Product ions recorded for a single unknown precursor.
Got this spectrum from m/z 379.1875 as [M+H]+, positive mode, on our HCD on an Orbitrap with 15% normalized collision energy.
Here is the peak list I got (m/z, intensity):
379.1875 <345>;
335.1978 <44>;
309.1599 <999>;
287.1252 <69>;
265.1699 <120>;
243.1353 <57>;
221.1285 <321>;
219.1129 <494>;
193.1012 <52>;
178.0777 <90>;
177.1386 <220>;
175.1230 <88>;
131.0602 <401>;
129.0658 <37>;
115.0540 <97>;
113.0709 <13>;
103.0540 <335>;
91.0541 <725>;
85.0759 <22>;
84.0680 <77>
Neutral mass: 378.1804
Identify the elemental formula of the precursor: C20H23N6O2+
Assign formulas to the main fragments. 309.1599 C19H21N2O2+, 265.1699 C18H21N2+, 221.1285 C12H17N2O2+, 219.1129 C12H15N2O2+, 177.1386 C11H17N2+, 115.0540 C9H7+, 103.0540 C8H7+, 91.0541 C7H7+
Ion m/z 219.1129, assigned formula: C12H15N2O2+
What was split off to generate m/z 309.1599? CH2N4
Anything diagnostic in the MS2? 91.0541 = benzyl/tropylium
Molecular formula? C20H22N6O2
What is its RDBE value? 13
Functional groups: tertiary amine; carbamate; benzene ring; piperazine
Any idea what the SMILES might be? O=C(OCc1ccccc1)N1CCN(C(c2ccccc2)c2nn[nH]n2)CC1
